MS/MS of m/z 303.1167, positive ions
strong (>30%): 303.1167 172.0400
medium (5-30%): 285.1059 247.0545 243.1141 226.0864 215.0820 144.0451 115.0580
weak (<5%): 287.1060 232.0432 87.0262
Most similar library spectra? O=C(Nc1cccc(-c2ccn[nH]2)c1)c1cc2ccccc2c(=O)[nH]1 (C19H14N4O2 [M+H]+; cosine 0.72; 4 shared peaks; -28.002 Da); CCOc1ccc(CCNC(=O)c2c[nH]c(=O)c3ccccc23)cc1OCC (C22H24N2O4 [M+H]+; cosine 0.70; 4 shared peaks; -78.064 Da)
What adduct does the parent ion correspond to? [M+H]+
Exact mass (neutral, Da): 302.1089
Formula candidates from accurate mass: C14H12F2N6 (+0.9 ppm), C16H18N2O2S (+1.7 ppm), C11H19ClN6S (+4.6 ppm); 49 CHNOPSFCl formulas within 10 ppm
From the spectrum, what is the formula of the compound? C16H18N2O2S
Interpreted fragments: 285.1059 C16H17N2OS+; 247.0545 C12H11N2O2S+; 172.0400 C10H6NO2+; 144.0451 C9H6NO+; 115.0580 C6H11S+
Output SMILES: CC1(C)CN(C(=O)c2cc3ccccc3c(=O)[nH]2)CCS1
Instrument: Bruker timsTOF Pro 2
Collision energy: 20 eV
Collision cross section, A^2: 169.0
